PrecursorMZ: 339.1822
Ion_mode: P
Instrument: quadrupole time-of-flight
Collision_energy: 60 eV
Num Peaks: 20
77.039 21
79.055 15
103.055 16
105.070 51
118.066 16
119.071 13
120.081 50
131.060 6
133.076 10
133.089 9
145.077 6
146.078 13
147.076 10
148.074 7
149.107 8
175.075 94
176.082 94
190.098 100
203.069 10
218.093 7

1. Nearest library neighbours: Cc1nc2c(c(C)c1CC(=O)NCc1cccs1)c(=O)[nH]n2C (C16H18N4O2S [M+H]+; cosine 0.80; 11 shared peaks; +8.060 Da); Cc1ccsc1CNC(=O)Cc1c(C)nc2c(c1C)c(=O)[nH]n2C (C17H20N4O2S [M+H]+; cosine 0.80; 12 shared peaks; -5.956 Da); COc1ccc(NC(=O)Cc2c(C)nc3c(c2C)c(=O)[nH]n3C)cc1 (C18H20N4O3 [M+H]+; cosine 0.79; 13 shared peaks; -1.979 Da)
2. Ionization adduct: [M+H]+
3. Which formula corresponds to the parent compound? C19H22N4O2
4. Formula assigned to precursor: C19H23N4O2+
5. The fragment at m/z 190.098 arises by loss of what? C9H11NO
6. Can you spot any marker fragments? 77.039 = phenyl
7. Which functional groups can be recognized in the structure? amide, benzene ring, pyridine, pyrazole
8. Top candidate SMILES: Cc1nc2c(c(C)c1CC(=O)NC(C)c1ccccc1)c(=O)[nH]n2C
